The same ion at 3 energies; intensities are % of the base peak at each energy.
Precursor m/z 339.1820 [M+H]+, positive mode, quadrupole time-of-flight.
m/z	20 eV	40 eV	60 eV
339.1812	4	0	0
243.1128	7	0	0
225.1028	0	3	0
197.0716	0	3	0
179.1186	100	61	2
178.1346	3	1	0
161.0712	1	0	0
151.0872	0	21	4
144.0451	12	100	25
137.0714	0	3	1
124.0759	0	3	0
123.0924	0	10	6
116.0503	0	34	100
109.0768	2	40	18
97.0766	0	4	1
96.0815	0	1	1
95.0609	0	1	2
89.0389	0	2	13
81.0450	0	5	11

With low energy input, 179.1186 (C10H15N2O+) is the prominent product ion; with high energy input, 116.0503 (C8H6N+) is.
Fragments: 179.1186 C10H15N2O+, 151.0872 C8H11N2O+, 144.0451 C9H6NO+, 123.0924 C7H11N2+, 116.0503 C8H6N+, 109.0768 C6H9N2+, 81.0450 C4H5N2+
Formula: C19H22N4O2
Smiles: CCn1cc(C2OCCCC2NC(=O)c2cccc3cc[nH]c23)cn1
